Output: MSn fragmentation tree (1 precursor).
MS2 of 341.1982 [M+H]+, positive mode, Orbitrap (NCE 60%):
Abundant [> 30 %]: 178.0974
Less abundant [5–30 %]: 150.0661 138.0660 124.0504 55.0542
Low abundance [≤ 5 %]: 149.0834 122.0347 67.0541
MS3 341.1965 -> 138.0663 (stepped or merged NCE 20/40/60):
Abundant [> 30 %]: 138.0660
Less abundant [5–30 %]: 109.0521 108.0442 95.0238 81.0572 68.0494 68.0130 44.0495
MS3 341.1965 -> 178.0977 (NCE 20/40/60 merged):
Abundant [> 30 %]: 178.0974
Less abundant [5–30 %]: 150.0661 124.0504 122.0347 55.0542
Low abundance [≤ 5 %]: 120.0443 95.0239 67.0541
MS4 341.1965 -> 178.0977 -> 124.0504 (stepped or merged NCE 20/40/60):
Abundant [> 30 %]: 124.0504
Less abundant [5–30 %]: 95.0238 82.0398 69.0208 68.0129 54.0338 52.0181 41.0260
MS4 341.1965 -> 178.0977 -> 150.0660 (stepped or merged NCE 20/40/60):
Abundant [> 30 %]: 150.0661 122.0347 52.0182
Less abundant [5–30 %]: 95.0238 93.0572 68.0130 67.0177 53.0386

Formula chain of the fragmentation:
C19H25N4O2+ -(C13H17NO)-> C6H8N3O+
C19H25N4O2+ -(C10H13NO)-> C9H12N3O+ -(C4H6)-> C5H6N3O+
C19H25N4O2+ -(C10H13NO)-> C9H12N3O+ -(C2H4)-> C7H8N3O+
- Which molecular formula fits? C19H24N4O2
- 2D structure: [nH]1ncc(N2CCCC(C(=O)Nc3cccc(C(C)C)c3)C2)cc1=O
- Identify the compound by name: 1-(6-OXO-1,6-DIHYDROPYRIDAZIN-4-YL)-N-[3-(PROPAN-2-YL)PHENYL]PIPERIDINE-3-CARBOXAMIDE
